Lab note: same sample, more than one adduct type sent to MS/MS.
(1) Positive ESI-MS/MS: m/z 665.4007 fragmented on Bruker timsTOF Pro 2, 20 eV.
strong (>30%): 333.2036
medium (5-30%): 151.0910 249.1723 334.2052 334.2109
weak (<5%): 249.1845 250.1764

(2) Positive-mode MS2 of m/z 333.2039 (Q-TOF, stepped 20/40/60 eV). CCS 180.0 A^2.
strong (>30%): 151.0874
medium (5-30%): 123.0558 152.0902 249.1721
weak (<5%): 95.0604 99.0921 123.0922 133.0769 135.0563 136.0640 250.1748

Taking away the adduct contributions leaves 332.1967 from 665.4007 as [2M+H]+; 332.1966 from 333.2039 as [M+H]+.
{"formula": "C16H24N6O2", "fragments": "from the [2M+H]+ precursor, 333.2036 C16H25N6O2+; 249.1723 C13H21N4O+", "smiles": "Cc1noc(C2CN(C(=O)c3c(C)n[nH]c3C(C)C)CCN2C)n1"}
